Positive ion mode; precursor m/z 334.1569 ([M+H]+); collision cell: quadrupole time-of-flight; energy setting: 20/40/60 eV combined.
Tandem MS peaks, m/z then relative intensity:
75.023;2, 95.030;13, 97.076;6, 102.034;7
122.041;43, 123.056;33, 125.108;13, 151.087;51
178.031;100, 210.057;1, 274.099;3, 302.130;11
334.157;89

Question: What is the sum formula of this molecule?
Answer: C17H20FN3O3
Question: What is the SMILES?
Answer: CCn1nc(C)c(C(=O)Nc2cc(C(=O)OC)cc(F)c2C)c1C
